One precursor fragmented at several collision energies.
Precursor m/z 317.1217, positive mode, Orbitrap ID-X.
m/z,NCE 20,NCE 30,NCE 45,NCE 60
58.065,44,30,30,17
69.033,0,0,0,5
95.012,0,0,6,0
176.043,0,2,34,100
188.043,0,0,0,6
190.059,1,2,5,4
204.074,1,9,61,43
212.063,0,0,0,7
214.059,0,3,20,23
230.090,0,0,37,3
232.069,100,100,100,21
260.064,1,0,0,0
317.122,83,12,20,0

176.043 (C6H5F3N3+) becomes the base peak at high energy, while 232.069 (C9H9F3N3O+) holds that role at low energy.
Q: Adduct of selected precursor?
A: [M+H]+
Q: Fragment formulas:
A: 232.069 C9H9F3N3O+; 214.059 C9H7F3N3+; 204.074 C8H9F3N3+; 176.043 C6H5F3N3+; 58.065 C3H8N+
Q: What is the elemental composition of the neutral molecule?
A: C13H15F3N4O2
Q: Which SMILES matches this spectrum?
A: O=C(NC1CC1)C1CN(c2nccc(C(F)(F)F)n2)CCO1
Q: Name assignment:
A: N-cyclopropyl-4-[4-(trifluoromethyl)pyrimidin-2-yl]morpholine-2-carboxamide
